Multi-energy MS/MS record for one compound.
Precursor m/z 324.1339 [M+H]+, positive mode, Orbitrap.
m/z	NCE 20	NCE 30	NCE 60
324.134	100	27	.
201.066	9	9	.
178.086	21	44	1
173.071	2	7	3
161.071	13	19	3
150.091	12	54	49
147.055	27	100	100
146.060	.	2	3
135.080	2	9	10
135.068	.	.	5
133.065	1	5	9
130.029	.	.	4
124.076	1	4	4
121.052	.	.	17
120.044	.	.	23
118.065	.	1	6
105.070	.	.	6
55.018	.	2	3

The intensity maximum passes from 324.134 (C18H18N3O3+) at low energy to 147.055 (C8H7N2O+) at high energy.
1. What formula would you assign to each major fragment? 178.086 C10H12NO2+; 161.071 C9H9N2O+; 150.091 C9H12NO+; 147.055 C8H7N2O+; 121.052 C7H7NO+; 120.044 C7H6NO+
2. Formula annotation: C18H17N3O3
3. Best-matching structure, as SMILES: COc1ccccc1NC(=O)C(C)n1cnc2ccccc2c1=O
